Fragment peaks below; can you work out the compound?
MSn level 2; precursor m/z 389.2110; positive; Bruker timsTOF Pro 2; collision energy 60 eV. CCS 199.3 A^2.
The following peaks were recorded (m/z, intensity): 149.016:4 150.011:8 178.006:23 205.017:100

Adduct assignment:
[M+H]+
Which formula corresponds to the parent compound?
C21H29ClN4O
Annotated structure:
c1(-c2nn(C(C)(C)C)cc2C(=O)NCCC2CCCNC2)ccccc1Cl
